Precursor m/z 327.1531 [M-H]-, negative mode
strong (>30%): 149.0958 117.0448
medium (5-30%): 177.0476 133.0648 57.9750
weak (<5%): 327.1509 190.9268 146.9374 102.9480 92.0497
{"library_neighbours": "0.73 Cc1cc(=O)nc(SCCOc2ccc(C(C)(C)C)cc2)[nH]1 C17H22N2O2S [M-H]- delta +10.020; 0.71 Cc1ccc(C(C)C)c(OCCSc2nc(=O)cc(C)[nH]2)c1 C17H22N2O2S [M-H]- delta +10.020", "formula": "C19H24N2OS", "fragments": "177.0476 C9H9N2S-, 149.0958 C10H13O-, 133.0648 C9H9O-, 57.9750 CNS-", "smiles": "CC(C)(C)c1ccc(OCCNC(=S)Nc2ccccc2)cc1", "instrument": "Orbitrap ID-X", "collision_energy": "stepped or merged NCE 15/20/60"}
